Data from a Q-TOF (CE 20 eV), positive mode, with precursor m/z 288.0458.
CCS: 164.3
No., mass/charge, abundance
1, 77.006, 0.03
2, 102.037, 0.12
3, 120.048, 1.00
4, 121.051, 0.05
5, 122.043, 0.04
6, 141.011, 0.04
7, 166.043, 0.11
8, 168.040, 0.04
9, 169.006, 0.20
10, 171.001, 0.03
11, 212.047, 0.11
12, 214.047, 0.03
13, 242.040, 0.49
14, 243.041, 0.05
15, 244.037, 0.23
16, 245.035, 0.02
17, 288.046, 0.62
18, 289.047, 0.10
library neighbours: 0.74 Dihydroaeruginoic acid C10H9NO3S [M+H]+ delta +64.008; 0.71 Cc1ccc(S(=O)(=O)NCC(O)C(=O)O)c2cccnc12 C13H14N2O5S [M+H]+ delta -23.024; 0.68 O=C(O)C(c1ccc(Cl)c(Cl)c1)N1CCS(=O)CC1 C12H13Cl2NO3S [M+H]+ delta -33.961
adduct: [M+H]+
neutral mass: 287.0383
formula: C12H14ClNO3S
fragments: 242.040 C11H13ClNOS+, 169.006 C8H6ClO2+, 120.048 C4H10NOS+
rdbe: 6
smiles: O=C(O)C(c1cccc(Cl)c1)N1CCS(=O)CC1
